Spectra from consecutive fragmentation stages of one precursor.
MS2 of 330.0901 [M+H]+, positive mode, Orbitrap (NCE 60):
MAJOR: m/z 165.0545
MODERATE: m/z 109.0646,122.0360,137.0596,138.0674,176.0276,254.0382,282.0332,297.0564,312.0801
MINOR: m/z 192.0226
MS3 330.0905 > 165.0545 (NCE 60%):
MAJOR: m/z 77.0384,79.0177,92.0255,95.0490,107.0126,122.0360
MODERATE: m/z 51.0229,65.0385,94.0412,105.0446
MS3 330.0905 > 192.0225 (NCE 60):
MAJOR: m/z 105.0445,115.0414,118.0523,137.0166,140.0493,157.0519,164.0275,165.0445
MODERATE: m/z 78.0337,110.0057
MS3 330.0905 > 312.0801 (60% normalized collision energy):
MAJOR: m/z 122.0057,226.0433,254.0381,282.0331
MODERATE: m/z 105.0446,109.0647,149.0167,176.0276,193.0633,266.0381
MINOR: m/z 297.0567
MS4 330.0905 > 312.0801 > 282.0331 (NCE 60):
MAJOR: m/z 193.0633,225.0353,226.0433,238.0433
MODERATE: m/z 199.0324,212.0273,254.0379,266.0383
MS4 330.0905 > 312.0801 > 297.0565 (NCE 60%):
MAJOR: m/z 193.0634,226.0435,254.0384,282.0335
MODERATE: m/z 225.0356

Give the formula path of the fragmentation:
C16H16N3O3S+ -(C7H7N3S)-> C9H9O3+
C16H16N3O3S+ -(C8H10O2)-> C8H6N3OS+
C16H16N3O3S+ -(H2O)-> C16H14N3O2S+ -(C2H6)-> C14H8N3O2S+
C16H16N3O3S+ -(H2O)-> C16H14N3O2S+ -(CH3)-> C15H11N3O2S+
Formula	C16H15N3O3S
Smiles	COc1ccc(C(=O)Nc2c(C)ccc3nsnc23)c(OC)c1
